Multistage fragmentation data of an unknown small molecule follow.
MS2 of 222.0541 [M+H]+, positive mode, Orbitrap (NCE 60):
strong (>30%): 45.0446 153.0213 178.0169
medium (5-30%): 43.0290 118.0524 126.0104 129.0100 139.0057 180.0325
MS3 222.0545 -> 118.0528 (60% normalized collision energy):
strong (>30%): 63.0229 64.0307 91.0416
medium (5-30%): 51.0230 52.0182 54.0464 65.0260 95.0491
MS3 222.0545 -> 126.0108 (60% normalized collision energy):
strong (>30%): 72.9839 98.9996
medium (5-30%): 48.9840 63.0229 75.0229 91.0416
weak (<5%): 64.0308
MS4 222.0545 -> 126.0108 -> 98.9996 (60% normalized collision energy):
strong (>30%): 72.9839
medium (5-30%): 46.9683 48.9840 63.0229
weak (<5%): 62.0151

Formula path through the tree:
C9H9ClN5+ -(C3H4N4)-> C6H5ClN+ -(CHN)-> C5H4Cl+
formula: C9H8ClN5
class: Organoheterocyclic compounds > Triazines > Aminotriazines
smiles: c1(Cl)ccc(Nc2ncnc(N)n2)cc1
name: Chlorazanil
